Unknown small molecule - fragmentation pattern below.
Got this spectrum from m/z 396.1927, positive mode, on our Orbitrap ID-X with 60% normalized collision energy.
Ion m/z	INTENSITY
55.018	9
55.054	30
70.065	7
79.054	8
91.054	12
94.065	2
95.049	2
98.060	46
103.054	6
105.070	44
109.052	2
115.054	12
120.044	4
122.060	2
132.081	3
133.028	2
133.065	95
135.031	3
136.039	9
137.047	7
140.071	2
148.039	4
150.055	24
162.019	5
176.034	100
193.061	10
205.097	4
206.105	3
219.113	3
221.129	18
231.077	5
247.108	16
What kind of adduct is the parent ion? [M+H]+
neutral_monoisotopic_mass: 395.1845
Which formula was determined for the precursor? C22H26N3O4+
Which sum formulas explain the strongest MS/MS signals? 176.034 C9H6NO3+, 133.065 C9H9O+, 105.070 C8H9+, 98.060 C5H8NO+, 55.054 C4H7+
m/z 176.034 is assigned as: C9H6NO3+
For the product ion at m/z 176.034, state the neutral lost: C13H20N2O
Peaks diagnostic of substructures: 91.054 = benzyl/tropylium
Empirical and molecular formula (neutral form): C22H25N3O4
How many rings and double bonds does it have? 12
Functional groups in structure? amide, alcohol, methoxy, urea, benzene ring, pyrrolidine
Best-matching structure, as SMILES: COc1ccc(C(=O)N2CCCC2)cc1NC(=O)NC1c2ccccc2CC1O
